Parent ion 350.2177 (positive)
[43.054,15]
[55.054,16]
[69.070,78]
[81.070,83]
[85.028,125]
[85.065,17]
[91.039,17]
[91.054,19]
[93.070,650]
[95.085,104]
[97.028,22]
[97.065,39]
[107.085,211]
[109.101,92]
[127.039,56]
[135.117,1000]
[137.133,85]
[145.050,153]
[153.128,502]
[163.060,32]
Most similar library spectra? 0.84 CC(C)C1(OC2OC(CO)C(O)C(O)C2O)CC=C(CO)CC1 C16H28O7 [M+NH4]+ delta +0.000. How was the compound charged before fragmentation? [M+NH4]+. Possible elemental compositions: C13H28F3N2O2P (-0.5 ppm), C16H28O7 (+1.1 ppm), C9H26ClFN8O2 (-3.8 ppm), C15H23F3N4O (+4.5 ppm); 14 CHNOPSFCl formulas within 5 ppm. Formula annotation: C16H28O7. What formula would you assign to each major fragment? 153.128 C10H17O+; 145.050 C6H9O4+; 135.117 C10H15+; 109.101 C8H13+; 107.085 C8H11+; 95.085 C7H11+; 93.070 C7H9+; 85.028 C4H5O2+. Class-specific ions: 69.070 = prenyl cation. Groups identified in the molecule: alcohol; glycoside; prenyl. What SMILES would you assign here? CC(C)=CCC(O)C(C)=CCOC1OC(CO)C(O)C(O)C1O. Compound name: Rosiridin. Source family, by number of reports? Crassulaceae. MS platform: Orbitrap ID-X. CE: NCE 20.
